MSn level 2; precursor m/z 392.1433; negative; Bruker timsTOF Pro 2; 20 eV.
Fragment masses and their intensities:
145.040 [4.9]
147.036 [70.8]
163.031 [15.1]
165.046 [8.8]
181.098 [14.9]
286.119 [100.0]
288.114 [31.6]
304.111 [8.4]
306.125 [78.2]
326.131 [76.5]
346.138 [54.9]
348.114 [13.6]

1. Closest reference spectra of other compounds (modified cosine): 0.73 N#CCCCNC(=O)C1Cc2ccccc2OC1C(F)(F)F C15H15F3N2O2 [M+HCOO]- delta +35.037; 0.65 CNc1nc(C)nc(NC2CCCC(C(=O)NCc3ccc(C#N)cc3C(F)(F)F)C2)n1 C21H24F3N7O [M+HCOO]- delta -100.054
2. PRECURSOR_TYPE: [M+HCOO]-
3. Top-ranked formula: C15H20F3N3O3
4. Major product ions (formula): 326.131 C15H18F2N3O3-, 306.125 C15H17FN3O3-, 286.119 C15H16N3O3-
5. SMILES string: CC1CN(C(=O)NCc2ccncc2OCC(F)(F)F)CC(C)O1
6. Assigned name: (2R,6S)-2,6-dimethyl-N-{[3-(2,2,2-trifluoroethoxy)pyridin-4-yl]methyl}morpholine-4-carboxamide
